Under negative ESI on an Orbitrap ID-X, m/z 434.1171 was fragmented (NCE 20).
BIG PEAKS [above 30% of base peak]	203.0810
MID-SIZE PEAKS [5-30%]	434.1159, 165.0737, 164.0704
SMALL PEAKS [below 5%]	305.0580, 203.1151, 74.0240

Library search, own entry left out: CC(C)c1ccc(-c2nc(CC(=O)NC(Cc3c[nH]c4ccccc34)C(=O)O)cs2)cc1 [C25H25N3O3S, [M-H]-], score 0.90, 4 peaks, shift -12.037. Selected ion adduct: [M-H]-. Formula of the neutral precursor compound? C23H21N3O4S. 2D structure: COc1ccc(-c2nc(CC(=O)NC(Cc3c[nH]c4ccccc34)C(=O)O)cs2)cc1.
